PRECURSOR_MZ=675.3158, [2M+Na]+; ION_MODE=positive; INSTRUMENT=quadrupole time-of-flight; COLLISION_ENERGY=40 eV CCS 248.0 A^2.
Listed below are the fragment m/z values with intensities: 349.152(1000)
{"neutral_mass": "326.1630", "formula": "C19H22N2O3", "fragments": "349.152 C19H22N2NaO3+"}
